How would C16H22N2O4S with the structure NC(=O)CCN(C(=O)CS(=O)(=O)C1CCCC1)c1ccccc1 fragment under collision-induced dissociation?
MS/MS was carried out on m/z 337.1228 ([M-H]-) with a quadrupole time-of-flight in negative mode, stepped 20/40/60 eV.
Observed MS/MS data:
173.028=1.00 C7H9O3S-;103.958=0.11 C2O3S-;163.088=0.09 C9H11N2O-;147.049=0.09 C6H11O2S-;78.986=0.08 CH3O2S-;189.067=0.04 C10H9N2O2-;337.124=0.03 C16H21N2O4S-
